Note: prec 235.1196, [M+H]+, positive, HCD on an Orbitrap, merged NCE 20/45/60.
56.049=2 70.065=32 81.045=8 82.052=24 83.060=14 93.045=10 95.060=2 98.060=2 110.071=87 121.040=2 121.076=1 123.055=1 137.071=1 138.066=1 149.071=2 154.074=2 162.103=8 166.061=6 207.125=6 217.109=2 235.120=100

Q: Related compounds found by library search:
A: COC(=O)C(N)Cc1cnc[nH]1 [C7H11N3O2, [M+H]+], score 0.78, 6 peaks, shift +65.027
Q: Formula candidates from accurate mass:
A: C11H14N4O2 (+2.8 ppm), C9H19N2O3P (-4.3 ppm), C11H22OS2 (+4.8 ppm); 4 CHNOPSFCl formulas within 5 ppm
Q: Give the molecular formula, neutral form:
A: C11H14N4O2
Q: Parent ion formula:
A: C11H15N4O2+
Q: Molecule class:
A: Carboxylic acids and derivatives / Amino acids, peptides, and analogues
Q: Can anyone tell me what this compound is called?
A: Cyclo(his-pro)
Q: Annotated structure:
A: O=C1NC(Cc2cnc[nH]2)C(=O)N2CCCC12
